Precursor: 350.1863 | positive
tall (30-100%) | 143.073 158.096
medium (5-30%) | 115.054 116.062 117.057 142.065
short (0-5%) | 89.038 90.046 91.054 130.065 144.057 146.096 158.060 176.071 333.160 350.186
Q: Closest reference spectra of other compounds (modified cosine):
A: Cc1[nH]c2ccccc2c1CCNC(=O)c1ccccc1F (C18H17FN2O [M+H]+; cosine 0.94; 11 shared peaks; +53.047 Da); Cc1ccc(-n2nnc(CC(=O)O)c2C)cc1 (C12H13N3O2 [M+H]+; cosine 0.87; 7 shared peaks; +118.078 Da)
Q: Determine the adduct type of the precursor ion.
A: [M+H]+
Q: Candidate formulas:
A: C21H23N3O2 (0.0 ppm), C13H25ClFN7O (-0.8 ppm), C18H27ClF3N (+1.8 ppm), C19H28NO3P (-4.7 ppm); 20 CHNOPSFCl formulas within 5 ppm
Q: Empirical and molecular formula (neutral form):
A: C21H23N3O2
Q: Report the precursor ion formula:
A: C21H24N3O2+
Q: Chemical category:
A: Organoheterocyclic compounds > Indoles and derivatives > Tryptamines and derivatives
Q: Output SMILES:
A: Cc1[nH]c2ccccc2c1CCNCc1ccc(C=CC(=O)NO)cc1
Q: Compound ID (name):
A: Panobinostat
Q: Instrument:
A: Orbitrap ID-X, MSn scans merged into one pseudo-MS2
Q: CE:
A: NCE 15/20/40/60 merged
